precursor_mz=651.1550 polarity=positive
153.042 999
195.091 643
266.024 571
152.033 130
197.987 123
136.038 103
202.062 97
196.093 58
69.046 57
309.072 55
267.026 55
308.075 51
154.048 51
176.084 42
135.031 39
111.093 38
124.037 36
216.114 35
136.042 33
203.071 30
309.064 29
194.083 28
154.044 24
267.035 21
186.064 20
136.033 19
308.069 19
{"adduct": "[2M+H]+", "formula": "C13H15N3O5S", "fragments": "152.033 C7H6NO3+; 136.038 C7H6NO2+; 69.046 C3H5N2+", "smiles": "CCCOc1ccc(C(=O)O)cc1NS(=O)(=O)c1ncc[nH]1", "name": "3-(1H-imidazole-2-sulfonamido)-4-propoxybenzoic acid", "instrument": "Bruker timsTOF Pro 2", "collision_energy": "60 eV", "ccs": "286.4"}
